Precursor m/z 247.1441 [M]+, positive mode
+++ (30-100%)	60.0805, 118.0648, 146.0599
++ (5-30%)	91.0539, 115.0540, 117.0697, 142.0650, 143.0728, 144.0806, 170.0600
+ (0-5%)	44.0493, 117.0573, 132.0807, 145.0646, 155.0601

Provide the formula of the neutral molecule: C14H19N2O2+
Peak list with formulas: 144.0806 C10H10N+, 143.0728 C10H9N+, 118.0648 C8H8N+, 115.0540 C9H7+, 60.0805 C3H10N+
Which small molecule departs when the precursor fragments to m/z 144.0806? C4H9NO2
Proposed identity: Hypaphorine
Structure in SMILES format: C[N+](C)(C)C(Cc1c[nH]c2ccccc12)C(=O)O
Usual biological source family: Fabaceae
Instrument: Orbitrap ID-X
Energy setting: NCE 60%
